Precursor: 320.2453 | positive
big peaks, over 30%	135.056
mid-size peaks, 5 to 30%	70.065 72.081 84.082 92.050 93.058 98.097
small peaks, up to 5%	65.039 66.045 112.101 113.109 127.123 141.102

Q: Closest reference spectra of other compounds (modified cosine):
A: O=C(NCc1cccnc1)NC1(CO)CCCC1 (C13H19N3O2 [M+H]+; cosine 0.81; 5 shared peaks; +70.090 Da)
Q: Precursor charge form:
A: [M+H]+
Q: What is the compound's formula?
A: C17H29N5O
Q: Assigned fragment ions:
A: 135.056 C7H7N2O+, 98.097 C6H12N+, 93.058 C6H7N+, 92.050 C6H6N+, 84.082 C5H10N+, 72.081 C4H10N+, 70.065 C4H8N+, 65.039 C5H5+
Q: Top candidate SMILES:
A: C1CN(CC)CCN1CC(C)CNC(=O)NCc1cccnc1
Q: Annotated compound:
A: 3-{2-[(4-ethylpiperazin-1-yl)methyl]propyl}-1-[(pyridin-3-yl)methyl]urea
Q: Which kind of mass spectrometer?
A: Bruker timsTOF Pro 2
Q: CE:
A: 60 eV
Q: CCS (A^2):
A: 175.1
